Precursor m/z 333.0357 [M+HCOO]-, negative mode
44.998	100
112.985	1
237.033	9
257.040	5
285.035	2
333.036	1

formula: C11H10F2N2O3S
precursor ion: C12H11F2N2O5S-
smiles: N#Cc1ccc(S(=O)(=O)N2CC(OC(F)F)C2)cc1
instrument: Orbitrap ID-X
collision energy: NCE 15
